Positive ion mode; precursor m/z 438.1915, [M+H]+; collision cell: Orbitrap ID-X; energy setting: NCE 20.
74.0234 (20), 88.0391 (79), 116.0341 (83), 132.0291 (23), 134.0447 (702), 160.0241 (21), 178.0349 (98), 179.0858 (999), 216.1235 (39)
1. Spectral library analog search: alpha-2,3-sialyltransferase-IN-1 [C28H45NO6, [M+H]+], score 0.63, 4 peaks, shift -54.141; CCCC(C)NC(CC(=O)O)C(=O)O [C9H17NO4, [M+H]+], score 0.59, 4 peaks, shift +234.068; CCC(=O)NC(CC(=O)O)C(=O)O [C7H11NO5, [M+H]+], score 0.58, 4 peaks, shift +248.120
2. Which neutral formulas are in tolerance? C12H26F3N7O7 (-0.8 ppm), C25H27NO6 (+0.9 ppm), C17H31F4NO5S (-3.9 ppm); 81 CHNOPSFCl formulas within 5 ppm
3. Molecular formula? C25H27NO6
4. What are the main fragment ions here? 216.1235 C10H18NO4+, 179.0858 C14H11+, 178.0349 C5H8NO6+, 134.0447 C4H8NO4+, 116.0341 C4H6NO3+, 88.0391 C3H6NO2+
5. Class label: Amino acids, peptides, and analogues
6. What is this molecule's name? Fmoc-Asp(OcHex)-OH
7. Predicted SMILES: O=C(CC(NC(=O)OCC1c2ccccc2-c2ccccc21)C(=O)O)OC1CCCCC1
